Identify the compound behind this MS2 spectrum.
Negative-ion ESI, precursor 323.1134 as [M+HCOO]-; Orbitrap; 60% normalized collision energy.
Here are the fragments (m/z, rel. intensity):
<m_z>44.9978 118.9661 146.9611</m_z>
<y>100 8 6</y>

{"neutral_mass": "278.1154", "precursor_ion": "C16H19O7-", "formula": "C15H18O5", "smiles": "OC1C(=O)OC(c2ccoc2)C2(C)CCC(O)C(C)=C12", "name": "dictamdiol A", "reported_from": "Dictamnus dasycarpus"}
